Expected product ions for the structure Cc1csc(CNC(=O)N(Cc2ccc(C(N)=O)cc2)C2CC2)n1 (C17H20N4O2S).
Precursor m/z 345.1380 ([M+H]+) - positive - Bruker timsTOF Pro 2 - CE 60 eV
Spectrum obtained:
72.003 10
77.039 6 C6H5+
79.054 5 C6H7+
85.011 3
106.066 100 C7H8N+
112.022 47 C5H6NS+
114.018 3
134.061 10 C8H8NO+
Ion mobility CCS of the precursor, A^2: 177.2
